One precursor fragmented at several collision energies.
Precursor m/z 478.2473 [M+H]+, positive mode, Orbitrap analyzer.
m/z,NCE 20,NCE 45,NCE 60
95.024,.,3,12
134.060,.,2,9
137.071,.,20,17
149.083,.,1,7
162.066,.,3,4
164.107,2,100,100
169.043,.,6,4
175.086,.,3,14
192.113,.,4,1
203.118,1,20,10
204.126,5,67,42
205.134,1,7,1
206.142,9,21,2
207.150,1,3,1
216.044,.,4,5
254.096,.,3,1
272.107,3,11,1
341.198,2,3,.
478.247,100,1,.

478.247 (C23H36N5O4S+) is most intense at low collision energy but is overtaken by 164.107 (C10H14NO+) at high collision energy.
Q: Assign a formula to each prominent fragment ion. 204.126 C12H16N2O+; 203.118 C12H15N2O+; 175.086 C10H11N2O+; 164.107 C10H14NO+; 137.071 C7H9N2O+
Elemental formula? C23H35N5O4S
What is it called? N-butyl-3-{[4-(2-ethoxyphenyl)piperazin-1-yl]sulfonyl}-1-propyl-1H-pyrazole-4-carboxamide
What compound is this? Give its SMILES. c1cccc(OCC)c1N1CCN(S(=O)(=O)c2nn(CCC)cc2C(=O)NCCCC)CC1
